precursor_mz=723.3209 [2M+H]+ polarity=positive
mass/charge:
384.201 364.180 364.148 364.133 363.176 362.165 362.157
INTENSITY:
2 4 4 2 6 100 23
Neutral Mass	361.1572
Formula	C17H23N5O2S
Precursor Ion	C34H47N10O4S2+
Instrument	Bruker timsTOF Pro 2
Collision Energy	20 eV
